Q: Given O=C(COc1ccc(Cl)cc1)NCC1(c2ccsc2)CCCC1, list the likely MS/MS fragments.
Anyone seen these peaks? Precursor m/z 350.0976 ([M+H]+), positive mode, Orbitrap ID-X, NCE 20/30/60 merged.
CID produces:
large	97.010 156.985 165.073
medium	81.070 113.015 114.091 141.010 186.032 266.094 279.070 350.097
small	67.054 79.054 139.006 198.032
